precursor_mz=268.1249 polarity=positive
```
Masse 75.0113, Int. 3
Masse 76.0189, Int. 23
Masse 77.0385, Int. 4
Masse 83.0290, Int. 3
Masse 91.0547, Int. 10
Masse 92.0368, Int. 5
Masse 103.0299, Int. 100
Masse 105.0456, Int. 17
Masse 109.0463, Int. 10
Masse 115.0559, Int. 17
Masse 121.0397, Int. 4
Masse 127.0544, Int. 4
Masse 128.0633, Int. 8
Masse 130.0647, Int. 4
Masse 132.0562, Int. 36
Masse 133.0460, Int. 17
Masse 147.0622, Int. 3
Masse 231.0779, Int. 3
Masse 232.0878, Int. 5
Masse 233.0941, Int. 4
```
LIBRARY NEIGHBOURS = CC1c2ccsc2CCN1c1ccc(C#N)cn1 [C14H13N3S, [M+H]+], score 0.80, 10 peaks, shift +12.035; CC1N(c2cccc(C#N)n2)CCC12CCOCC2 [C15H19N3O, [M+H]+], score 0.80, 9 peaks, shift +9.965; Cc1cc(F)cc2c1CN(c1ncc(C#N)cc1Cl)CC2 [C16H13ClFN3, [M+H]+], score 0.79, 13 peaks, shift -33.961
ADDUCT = [M+H]+
FORMULA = C16H14FN3
FRAGMENTS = 133.0460 C9H6F+, 132.0562 C7H6N3+, 115.0559 C9H7+, 103.0299 C6H3N2+, 76.0189 C5H2N+
DIAGNOSTIC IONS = 109.0463 = fluorobenzyl; 91.0547 = benzyl/tropylium; 77.0385 = phenyl
SMILES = Cc1cc(F)cc2c1CN(c1ccc(C#N)cn1)CC2
NAME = 6-(6-fluoro-8-methyl-1,2,3,4-tetrahydroisoquinolin-2-yl)pyridine-3-carbonitrile
INSTRUMENT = Bruker timsTOF Pro 2
COLLISION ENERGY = 60 eV
CCS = 166.3
